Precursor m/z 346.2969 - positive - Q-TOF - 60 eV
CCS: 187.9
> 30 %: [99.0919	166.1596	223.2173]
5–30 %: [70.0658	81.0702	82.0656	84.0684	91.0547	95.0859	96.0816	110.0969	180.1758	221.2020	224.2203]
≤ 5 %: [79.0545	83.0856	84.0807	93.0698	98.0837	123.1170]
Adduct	[M+H]+
Formula	C20H35N5
Smiles	CC(C)C1CCC(N2CCN(Cc3nnc4n3CCCC4)CC2)CC1
